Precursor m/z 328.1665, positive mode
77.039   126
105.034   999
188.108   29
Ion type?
[M+H]+
What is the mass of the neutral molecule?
327.1583
Give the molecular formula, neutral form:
C18H21N3O3
Product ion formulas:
105.034 C7H5O+; 77.039 C6H5+
Diagnostic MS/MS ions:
105.034 = benzoyl, 77.039 = phenyl
Q: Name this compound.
1-benzoyl-2-{5-[(2R)-oxolan-2-yl]-1,3,4-oxadiazol-2-yl}piperidine
Structure, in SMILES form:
O=C(c1ccccc1)N1CCCCC1c1nnc(C2CCCO2)o1
Which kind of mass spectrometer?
Bruker timsTOF Pro 2
CE:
40 eV
Collision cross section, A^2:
179.3
